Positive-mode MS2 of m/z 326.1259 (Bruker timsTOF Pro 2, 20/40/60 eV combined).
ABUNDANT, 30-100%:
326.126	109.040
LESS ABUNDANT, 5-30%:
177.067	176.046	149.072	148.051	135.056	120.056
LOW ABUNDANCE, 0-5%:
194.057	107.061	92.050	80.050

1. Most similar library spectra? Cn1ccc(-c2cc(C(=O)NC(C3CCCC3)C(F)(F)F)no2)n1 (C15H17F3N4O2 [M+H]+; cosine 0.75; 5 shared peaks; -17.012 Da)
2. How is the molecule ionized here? [M+H]+
3. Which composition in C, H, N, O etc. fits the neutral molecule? C16H15N5O3
4. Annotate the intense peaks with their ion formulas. 177.067 C9H9N2O2+; 176.046 C8H6N3O2+; 149.072 C8H9N2O+; 135.056 C7H7N2O+; 109.040 C5H5N2O+
5. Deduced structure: Cc1cnc2c(c1)N(C(=O)c1cc(-c3ccn(C)n3)on1)CCO2
6. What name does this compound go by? 3-{7-methyl-1H,2H,3H-pyrido[2,3-b][1,4]oxazine-1-carbonyl}-5-(1-methyl-1H-pyrazol-3-yl)-1,2-oxazole
